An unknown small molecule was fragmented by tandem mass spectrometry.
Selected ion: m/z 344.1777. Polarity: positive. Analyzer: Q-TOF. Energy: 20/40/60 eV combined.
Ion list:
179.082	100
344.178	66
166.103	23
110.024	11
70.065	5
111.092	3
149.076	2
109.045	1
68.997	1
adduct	[M+H]+
neutral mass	343.1696
precursor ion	C19H23FN3O2+
formula	C19H22FN3O2
groups	amide, benzene ring, pyrrolidine, pyrimidine, aryl fluoride
smiles	Cc1nc(C(C)C)[nH]c(=O)c1C(=O)N1CCC(c2ccc(F)cc2)C1
